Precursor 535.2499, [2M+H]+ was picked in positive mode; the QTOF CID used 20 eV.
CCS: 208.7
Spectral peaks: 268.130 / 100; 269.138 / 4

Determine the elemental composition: C12H17N3O4. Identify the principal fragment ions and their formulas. 268.130 C12H18N3O4+.
